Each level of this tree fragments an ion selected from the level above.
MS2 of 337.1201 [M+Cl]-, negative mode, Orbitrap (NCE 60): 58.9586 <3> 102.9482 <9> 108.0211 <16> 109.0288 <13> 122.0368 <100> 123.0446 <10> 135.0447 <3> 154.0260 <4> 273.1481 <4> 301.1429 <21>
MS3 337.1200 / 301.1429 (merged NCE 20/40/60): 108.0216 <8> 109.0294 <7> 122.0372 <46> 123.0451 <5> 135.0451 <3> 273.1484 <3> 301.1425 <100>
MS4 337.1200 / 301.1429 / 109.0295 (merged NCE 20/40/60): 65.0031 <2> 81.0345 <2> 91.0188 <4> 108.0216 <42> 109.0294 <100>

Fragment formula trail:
C18H22ClO4-, minus ClH gives C18H21O4-, minus C12H16O2 gives C6H5O2-
1. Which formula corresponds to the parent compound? C18H22O4
2. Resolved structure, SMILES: CC(Cc1ccc(O)c(O)c1)C(C)Cc1ccc(O)c(O)c1
3. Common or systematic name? Masoprocol
